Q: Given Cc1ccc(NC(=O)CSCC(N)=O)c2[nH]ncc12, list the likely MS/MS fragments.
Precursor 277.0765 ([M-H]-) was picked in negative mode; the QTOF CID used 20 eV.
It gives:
mass=96.0090;height=0.07,
mass=129.9967;height=0.06 "C4H4NO2S-",
mass=146.0722;height=0.60 "C8H8N3-",
mass=172.0515;height=0.03 "C9H6N3O-",
mass=184.0514;height=0.16,
mass=185.0589;height=0.06,
mass=188.0827;height=1.00 "C10H10N3O-",
mass=218.0395;height=0.17 "C10H8N3OS-",
mass=243.0888;height=0.05,
mass=277.0768;height=0.05 "C12H13N4O2S-"
CCS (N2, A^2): 173.5
